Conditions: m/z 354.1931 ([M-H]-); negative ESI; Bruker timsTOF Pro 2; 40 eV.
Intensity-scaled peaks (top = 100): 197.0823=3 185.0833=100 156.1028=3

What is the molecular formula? C19H25N5O2
Molecular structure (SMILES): Cc1cc(NCCC(=O)N2CC(C)OC(C)C2)nc(-c2ccncc2)n1
